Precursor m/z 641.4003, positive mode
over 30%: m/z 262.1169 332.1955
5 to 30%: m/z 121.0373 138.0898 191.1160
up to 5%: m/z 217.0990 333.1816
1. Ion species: [2M+Na]+
2. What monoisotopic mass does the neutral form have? 309.2052
3. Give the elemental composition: C16H27N3O3
4. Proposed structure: C1CCC(O)C(NC(=O)NCc2cc(C(CC)CC)no2)C1
5. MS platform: Bruker timsTOF Pro 2
6. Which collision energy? 60 eV
7. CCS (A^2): 250.1
